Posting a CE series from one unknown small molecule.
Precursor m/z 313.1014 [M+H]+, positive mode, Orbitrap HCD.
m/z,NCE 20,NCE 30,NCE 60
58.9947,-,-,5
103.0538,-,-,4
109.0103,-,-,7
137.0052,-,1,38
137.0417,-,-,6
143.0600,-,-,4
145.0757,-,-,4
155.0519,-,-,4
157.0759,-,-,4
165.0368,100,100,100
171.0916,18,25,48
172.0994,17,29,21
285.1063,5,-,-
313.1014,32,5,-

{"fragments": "165.0368 C9H9OS+; 137.0052 C7H5OS+", "formula": "C17H16N2O2S", "smiles": "CCSc1ccc(C(=O)N2CC(=O)Nc3ccccc32)cc1"}
